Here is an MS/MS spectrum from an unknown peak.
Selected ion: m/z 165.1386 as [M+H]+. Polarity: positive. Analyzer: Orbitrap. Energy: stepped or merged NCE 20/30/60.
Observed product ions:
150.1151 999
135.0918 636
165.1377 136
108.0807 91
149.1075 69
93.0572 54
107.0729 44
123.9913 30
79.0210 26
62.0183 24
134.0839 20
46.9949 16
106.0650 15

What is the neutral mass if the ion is [M+H]+? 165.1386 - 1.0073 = 164.1313 Da.
Of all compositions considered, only C10H16N2 agrees within 5 ppm (error -0.2 ppm, RDBE 4).
Peak-by-peak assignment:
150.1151 C9H14N2+, loss of a methyl radical (CH3)
149.1075 C9H13N2+, loss of CH4
135.0918 C8H11N2+, loss of C2H6
108.0807 C7H10N+, loss of C3H7N
107.0729 C7H9N+, loss of C3H8N
Final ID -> CN(C)c1ccc(N(C)C)cc1 | C10H16N2
Is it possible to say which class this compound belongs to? Organonitrogen compounds / Amines
